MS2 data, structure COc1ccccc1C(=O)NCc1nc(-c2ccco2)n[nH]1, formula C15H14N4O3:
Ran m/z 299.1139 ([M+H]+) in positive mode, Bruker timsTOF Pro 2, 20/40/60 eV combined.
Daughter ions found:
peakList = {135.045: (100, "C8H7O2+"), 77.040: (13, "C6H5+"), 92.027: 7, 299.115: (6, "C15H15N4O3+")}
Collision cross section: 169.7
